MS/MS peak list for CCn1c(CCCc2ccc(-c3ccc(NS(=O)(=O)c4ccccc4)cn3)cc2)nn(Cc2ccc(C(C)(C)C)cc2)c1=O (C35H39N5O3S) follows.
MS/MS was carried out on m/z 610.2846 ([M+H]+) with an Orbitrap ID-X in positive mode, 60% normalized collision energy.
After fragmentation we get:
high: 119.085 [C9H11+], 132.093 [C10H12+], 147.117 [C11H15+]
mid: 91.054 [C7H7+], 105.070 [C8H9+], 117.070 [C9H9+]
low: 55.054 [C4H7+], 107.085 [C8H11+], 209.108 [C14H13N2+]
